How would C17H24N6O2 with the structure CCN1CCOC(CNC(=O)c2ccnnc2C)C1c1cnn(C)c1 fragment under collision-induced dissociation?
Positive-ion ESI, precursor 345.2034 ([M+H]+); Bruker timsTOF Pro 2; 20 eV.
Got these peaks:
mz 72.0820 intensity 12 = C4H10N+ | mz 95.0608 intensity 3 = C5H7N2+ | mz 121.0768 intensity 5 = C7H9N2+ | mz 126.0923 intensity 8 = C7H12NO+ | mz 137.0717 intensity 3 = C7H9N2O+ | mz 194.1295 intensity 4 = C10H16N3O+ | mz 196.1455 intensity 8 = C10H18N3O+ | mz 206.1300 intensity 4 = C11H16N3O+ | mz 208.1452 intensity 35 = C11H18N3O+ | mz 223.1566 intensity 3 = C11H19N4O+ | mz 256.1199 intensity 3 = C13H14N5O+ | mz 258.1352 intensity 6 = C13H16N5O+ | mz 274.1305 intensity 33 = C13H16N5O2+ | mz 300.1465 intensity 32 = C15H18N5O2+ | mz 327.1940 intensity 4 = C17H23N6O+ | mz 345.2045 intensity 100 = C17H25N6O2+
